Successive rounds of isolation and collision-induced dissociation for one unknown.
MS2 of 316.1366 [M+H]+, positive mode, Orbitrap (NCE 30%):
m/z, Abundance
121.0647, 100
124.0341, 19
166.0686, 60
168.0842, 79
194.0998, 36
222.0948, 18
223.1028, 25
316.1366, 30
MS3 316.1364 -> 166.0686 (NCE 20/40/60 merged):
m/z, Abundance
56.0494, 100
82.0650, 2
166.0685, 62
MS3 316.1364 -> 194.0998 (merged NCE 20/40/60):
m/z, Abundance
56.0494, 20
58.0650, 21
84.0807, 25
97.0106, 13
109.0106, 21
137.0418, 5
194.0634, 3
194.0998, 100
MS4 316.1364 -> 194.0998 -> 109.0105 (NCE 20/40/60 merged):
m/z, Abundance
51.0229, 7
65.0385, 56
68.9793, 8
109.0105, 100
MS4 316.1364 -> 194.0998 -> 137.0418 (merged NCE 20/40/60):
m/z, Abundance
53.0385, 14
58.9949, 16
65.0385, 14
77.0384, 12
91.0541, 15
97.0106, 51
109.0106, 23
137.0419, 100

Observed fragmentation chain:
C18H22NO2S+ -(C9H10O2)-> C9H12NS+
C18H22NO2S+ -(C7H6O2)-> C11H16NS+ -(C5H11N)-> C6H5S+
C18H22NO2S+ -(C7H6O2)-> C11H16NS+ -(C3H7N)-> C8H9S+
FORMULA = C18H21NO2S
SMILES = CC(Oc1ccccc1)C(=O)N1CCC(c2ccsc2)CC1
